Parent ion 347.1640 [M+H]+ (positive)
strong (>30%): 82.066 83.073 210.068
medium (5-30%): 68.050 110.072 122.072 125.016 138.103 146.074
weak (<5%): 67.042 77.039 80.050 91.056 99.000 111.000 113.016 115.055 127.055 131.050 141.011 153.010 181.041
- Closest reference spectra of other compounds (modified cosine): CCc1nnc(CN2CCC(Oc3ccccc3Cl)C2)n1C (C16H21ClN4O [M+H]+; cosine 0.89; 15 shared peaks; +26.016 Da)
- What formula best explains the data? C18H23ClN4O
- Formula, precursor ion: C18H24ClN4O+
- List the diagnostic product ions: 125.016 = chlorobenzyl, 77.039 = phenyl
- SMILES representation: Cn1c(CN2CCC(Oc3ccccc3Cl)C2)nnc1C1CCC1
- Instrument: Bruker timsTOF Pro 2
- Which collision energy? 60 eV
- Collision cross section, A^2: 182.5
